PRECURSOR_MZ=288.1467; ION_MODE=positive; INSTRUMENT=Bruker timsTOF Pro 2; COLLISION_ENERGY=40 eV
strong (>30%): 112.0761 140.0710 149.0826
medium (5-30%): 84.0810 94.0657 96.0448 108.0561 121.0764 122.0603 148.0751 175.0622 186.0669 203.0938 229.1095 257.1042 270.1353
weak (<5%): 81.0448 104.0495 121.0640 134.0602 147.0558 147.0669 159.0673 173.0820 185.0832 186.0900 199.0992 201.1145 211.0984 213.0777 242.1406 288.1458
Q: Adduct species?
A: [M+H]+
Q: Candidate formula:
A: C14H17N5O2
Q: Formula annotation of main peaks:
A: 149.0826 C7H9N4+; 140.0710 C7H10NO2+; 112.0761 C6H10NO+
Q: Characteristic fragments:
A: 84.0810 = tetrahydropyridinium (piperidine type)
Q: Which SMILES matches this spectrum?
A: C1C(=O)N(C)CCC1C(=O)Nc1cnc2[nH]nc(C)c2c1
Q: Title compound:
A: 1-methyl-N-{3-methyl-1H-pyrazolo[3,4-b]pyridin-5-yl}-2-oxopiperidine-4-carboxamide
